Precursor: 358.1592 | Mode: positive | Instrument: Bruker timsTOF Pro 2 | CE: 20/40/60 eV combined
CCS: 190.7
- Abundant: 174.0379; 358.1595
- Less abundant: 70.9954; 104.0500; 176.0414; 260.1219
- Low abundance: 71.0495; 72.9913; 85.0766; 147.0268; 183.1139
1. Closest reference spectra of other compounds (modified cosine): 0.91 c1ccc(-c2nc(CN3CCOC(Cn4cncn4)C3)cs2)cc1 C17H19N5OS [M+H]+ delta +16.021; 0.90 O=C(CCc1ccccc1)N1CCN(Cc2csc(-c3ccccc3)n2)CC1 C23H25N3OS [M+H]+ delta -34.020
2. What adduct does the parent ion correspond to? [M+H]+
3. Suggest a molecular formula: C19H23N3O2S
4. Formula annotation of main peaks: 260.1219 C14H18N3S+, 174.0379 C10H8NS+, 104.0500 C7H6N+
5. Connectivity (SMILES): O=C(C1CCCO1)N1CCN(Cc2csc(-c3ccccc3)n2)CC1
